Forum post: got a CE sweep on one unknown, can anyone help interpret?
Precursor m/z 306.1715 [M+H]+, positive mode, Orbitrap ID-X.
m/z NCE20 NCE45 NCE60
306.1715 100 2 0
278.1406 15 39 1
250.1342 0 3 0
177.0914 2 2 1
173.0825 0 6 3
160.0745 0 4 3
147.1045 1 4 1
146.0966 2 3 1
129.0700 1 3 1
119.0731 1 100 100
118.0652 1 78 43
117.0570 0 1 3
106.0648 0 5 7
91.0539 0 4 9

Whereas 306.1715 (C18H20N5+) is the most intense fragment under gentle conditions, 119.0731 (C8H9N+) prevails under harsh ones.
fragments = 278.1406 C16H16N5+; 119.0731 C8H9N+; 118.0652 C8H8N+
formula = C18H19N5
smiles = c1cc(NCc2ccc(C3CCC3)nc2)cc(-c2ncn[nH]2)c1
